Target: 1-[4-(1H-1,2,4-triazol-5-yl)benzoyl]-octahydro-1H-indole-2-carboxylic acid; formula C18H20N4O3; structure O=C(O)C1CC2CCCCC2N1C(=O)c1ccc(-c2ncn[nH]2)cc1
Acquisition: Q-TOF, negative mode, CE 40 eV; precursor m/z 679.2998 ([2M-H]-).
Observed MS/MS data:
144.0558:72
295.1569:229
339.1465:1000
Ion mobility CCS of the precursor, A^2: 254.2
